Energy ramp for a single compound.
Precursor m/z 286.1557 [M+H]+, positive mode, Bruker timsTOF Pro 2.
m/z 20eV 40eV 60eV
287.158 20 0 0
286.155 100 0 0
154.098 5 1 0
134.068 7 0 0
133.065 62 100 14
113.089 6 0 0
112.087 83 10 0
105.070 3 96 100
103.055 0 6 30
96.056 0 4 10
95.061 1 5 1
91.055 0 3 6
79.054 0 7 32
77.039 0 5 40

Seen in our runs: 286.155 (C16H20N3O2+) tops the low-energy scan, 105.070 (C8H9+) tops the high-energy scan.
- Molecular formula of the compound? C16H19N3O2
- Can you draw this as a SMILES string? CCn1cc(NC(=O)CC2CCOc3ccccc32)cn1
- Putative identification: 2-(3,4-dihydro-2H-1-benzopyran-4-yl)-N-(1-ethyl-1H-pyrazol-4-yl)acetamide
